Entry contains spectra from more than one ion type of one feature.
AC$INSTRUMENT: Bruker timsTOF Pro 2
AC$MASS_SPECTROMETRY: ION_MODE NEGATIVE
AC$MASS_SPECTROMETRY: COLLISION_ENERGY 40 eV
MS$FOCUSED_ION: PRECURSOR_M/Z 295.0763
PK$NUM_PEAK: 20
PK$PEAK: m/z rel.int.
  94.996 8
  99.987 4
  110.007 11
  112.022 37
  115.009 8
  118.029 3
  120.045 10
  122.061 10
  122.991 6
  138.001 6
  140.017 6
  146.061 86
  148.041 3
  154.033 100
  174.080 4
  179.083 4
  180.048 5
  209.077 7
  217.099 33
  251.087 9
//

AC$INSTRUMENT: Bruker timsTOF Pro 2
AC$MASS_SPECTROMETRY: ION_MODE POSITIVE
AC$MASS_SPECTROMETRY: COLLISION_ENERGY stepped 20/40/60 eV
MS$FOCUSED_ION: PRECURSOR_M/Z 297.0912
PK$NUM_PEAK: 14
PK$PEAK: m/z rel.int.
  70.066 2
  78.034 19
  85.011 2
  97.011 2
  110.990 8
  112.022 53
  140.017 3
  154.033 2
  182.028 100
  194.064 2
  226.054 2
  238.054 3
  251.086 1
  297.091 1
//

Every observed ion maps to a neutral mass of 296.0836 from 295.0763 as [M-H]-; 296.0839 from 297.0912 as [M+H]+.
{"formula": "C13H16N2O4S", "fragments": "from the [M+H]+ precursor, 238.054 C11H12NO3S+; 182.028 C8H8NO2S+; 112.022 C5H6NS+; 110.990 C5H3OS+; 78.034 C5H4N+", "smiles": "N(Cc1ccc(C(=O)N2CCCC2C(=O)O)s1)C(C)=O"}
